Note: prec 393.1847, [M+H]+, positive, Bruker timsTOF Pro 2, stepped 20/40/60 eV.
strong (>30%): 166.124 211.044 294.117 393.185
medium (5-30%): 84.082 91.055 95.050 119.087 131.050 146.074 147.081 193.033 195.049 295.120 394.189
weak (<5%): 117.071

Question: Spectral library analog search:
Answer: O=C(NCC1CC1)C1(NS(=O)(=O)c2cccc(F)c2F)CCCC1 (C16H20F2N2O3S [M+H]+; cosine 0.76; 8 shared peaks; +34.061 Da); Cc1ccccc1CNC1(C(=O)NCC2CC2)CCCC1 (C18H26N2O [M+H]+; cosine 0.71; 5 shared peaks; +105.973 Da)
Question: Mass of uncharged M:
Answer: 392.1770
Question: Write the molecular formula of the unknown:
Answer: C20H28N2O4S
Question: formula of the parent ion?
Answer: C20H29N2O4S+
Question: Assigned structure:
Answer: CC1(C)Cc2cccc(S(=O)(=O)NC3(C(=O)NCC4CC4)CCCC3)c2O1
